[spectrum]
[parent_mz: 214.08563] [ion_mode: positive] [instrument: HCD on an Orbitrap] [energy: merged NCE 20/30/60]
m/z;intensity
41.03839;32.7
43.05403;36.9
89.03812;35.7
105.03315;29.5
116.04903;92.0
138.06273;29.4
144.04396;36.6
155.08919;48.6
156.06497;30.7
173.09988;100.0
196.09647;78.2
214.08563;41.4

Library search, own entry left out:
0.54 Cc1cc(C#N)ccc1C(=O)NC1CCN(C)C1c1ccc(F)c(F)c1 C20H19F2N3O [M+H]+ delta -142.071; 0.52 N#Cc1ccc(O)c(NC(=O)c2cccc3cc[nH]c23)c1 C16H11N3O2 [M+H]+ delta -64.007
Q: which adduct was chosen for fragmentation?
[M+H-H2O]+
Formulas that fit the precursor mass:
C8H14ClN5O (+1.0 ppm), C13H13NO3 (-2.7 ppm), C6H10FN7O2 (+4.0 ppm); 7 CHNOPSFCl formulas within 5 ppm
Anyone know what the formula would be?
C13H13NO3
Which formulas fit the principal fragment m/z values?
144.04396 C9H6NO+; 116.04903 C8H6N+; 43.05403 C3H7+; 41.03839 C3H5+
Annotated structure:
o1c(-c2ccccc2)nc(C(=O)O)c1C(C)C
Compound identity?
2-phenyl-5-(propan-2-yl)-1,3-oxazole-4-carboxylic acid
